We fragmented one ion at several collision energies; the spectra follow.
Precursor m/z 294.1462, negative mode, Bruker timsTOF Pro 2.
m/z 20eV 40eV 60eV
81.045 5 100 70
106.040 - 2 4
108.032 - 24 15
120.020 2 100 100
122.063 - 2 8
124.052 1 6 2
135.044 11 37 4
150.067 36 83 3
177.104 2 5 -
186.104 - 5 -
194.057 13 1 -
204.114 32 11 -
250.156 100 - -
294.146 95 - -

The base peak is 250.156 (C13H20N3O2-) when the collision energy is low and 120.020 (C5H2N3O-) when it is high.
1. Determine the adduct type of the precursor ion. [M-H]-
2. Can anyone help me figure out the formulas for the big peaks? 250.156 C13H20N3O2-; 204.114 C11H14N3O-; 194.057 C8H8N3O3-; 150.067 C7H8N3O-; 135.044 C8H7O2-; 120.020 C5H2N3O-; 81.045 C4H5N2-
3. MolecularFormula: C14H21N3O4
4. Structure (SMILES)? CCOC1CC(NC(=O)c2cc(C)[nH]n2)(C(=O)O)C1(C)C
